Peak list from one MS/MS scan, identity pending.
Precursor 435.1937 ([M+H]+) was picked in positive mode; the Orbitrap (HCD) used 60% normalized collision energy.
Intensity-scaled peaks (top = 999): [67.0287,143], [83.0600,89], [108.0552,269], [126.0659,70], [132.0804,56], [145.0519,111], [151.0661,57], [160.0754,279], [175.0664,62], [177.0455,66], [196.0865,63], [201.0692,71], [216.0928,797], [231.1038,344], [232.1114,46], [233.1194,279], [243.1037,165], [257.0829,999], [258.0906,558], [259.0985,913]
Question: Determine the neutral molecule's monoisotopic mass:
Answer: 434.1867
Question: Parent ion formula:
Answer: C23H24FN6O2+
Question: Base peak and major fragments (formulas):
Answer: 257.0829 C13H10FN4O+; 160.0754 C10H10NO+; 132.0804 C9H10N+
Question: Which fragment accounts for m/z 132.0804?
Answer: C9H10N+
Question: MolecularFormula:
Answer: C23H23FN6O2
Question: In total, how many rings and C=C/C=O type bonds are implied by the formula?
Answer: 15
Question: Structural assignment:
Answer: n1c2cc(C)nc(Nc3ccc(F)c(C)c3)n2c(=O)n1CC(=O)Nc1ccc(CC)cc1
